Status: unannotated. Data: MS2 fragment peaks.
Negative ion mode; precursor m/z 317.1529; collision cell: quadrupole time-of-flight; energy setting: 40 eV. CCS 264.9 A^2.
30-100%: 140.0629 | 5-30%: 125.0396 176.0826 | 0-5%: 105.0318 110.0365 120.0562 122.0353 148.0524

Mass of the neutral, [M-H]- basis: 317.1529 + 1.0073 = 318.1602 Da
Accurate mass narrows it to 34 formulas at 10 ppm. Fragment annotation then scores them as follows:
C15H19FN6O -0.8 ppm, 100%
C18H18N6 +2.8 ppm, 98%
C17H23ClN4 -3.0 ppm, 100%
C17H22N2O4 +7.0 ppm, 100%
C15H22N6S -7.8 ppm, 100%
Tie-break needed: C15H19FN6O = C17H23ClN4 on fragment coverage. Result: C15H19FN6O (-0.8 ppm, RDBE 9).
Annotated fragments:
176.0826 C9H10N3O-, loss of C6H8FN3
140.0629 C6H7FN3-, loss of C9H11N3O
Cleaved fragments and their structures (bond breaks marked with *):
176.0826 *C1CCCN(c2ncc[nH]c2=O)C1
140.0629 *Nc1ncnc(CC)c1F
Answer: 3-{3-[(6-ethyl-5-fluoropyrimidin-4-yl)amino]piperidin-1-yl}-1,2-dihydropyrazin-2-one; C15H19FN6O; CCc1ncnc(NC2CCCN(c3ncc[nH]c3=O)C2)c1F
